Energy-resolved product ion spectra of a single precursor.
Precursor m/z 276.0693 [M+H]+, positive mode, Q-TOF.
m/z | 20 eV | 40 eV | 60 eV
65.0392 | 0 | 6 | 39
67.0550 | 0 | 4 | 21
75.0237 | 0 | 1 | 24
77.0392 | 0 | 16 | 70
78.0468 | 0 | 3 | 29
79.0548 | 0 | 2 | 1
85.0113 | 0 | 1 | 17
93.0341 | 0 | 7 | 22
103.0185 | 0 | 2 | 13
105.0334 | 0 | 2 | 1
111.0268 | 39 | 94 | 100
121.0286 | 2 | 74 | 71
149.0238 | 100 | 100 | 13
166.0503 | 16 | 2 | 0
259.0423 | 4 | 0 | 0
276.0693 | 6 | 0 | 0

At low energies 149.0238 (C8H5O3+) dominates the spectrum; 111.0268 (C6H7S+) does so at high energies.
Q: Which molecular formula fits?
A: C14H13NO3S
Q: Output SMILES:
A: O=C(O)c1cccc(C(=O)NCCc2ccsc2)c1
Q: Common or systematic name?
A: 3-{[2-(thiophen-3-yl)ethyl]carbamoyl}benzoic acid
